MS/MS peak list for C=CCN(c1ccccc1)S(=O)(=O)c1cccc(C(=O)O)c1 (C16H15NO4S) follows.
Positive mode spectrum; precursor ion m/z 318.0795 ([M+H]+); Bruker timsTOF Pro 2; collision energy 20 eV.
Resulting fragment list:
m/e|Intensity|ion
105.0711|28|
117.0572|21|
126.0937|72|
132.0805|1000|C9H10N+
133.0897|172|C9H11N+
148.0946|23|
318.0785|111|C16H16NO4S+
CCS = 174.2
